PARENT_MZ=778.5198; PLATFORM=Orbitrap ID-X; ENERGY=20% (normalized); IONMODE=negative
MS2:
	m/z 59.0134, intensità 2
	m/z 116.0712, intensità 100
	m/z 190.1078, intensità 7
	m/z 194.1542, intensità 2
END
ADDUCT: [M+HCOO]-
NEUTRAL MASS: 733.5241
FORMULA: C41H71N3O8
RDBE: 8
CLASS: Organic oxygen compounds > Organooxygen compounds
NAME: Tildipirosin
SMILES: CCC1OC(=O)CC(O)C(C)C(OC2OC(C)C(O)C(N(C)C)C2O)C(CCN2CCCCC2)CC(C)C(=O)C=CC(C)=CC1CN1CCCCC1
